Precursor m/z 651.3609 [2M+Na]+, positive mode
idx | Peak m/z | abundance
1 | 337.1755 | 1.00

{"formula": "C16H22N6O", "fragments": "337.1755 C16H22N6NaO+", "rdbe": "9", "instrument": "Bruker timsTOF Pro 2", "collision_energy": "40 eV", "ccs": "265.4"}
